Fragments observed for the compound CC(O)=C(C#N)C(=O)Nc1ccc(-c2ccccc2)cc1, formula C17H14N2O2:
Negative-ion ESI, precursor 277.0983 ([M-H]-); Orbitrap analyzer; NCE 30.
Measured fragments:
big peaks, > 30 %: 82.0294 [C4H4NO-]
mid-size peaks, 5–30 %: 168.0816 [C12H10N-]
small peaks, ≤ 5 %: 65.9982 [C3NO-],277.0974 [C17H13N2O2-]
